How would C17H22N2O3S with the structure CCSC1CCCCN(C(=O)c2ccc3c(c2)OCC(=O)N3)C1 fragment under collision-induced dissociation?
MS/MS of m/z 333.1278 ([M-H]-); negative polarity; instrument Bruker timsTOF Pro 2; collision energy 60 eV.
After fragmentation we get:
243.1144:999[C14H15N2O2-] 241.0989:508[C14H13N2O2-] 228.0912:272[C13H12N2O2-] 203.0466:100[C10H7N2O3-] 189.0676:208[C10H9N2O2-] 185.0354:185[C10H5N2O2-] 175.0522:355[C9H7N2O2-] 173.0356:193[C9H5N2O2-] 147.0322:658[C8H5NO2-] 119.0384:920[C7H5NO-] 118.0292:333[C7H4NO-] 117.0235:247[C7H3NO-]
Collision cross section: 181.0
